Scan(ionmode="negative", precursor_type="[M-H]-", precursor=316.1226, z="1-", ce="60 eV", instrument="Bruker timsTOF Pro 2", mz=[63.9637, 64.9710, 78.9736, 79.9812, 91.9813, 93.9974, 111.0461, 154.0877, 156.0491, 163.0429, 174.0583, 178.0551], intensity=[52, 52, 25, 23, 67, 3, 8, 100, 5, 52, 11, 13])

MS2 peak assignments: 163.0429 C6H11O3S-; 154.0877 C8H12NO2-; 91.9813 CH2NO2S-; 64.9710 HO2S-; 63.9637 O2S-. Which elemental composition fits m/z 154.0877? C8H12NO2-. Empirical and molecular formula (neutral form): C14H23NO5S. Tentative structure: O=C(O)C12CCCC1CN(S(=O)(=O)CC1CCOCC1)C2. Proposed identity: rac-(3aR,6aR)-2-[(oxan-4-yl)methanesulfonyl]-octahydrocyclopenta[c]pyrrole-3a-carboxylic acid.
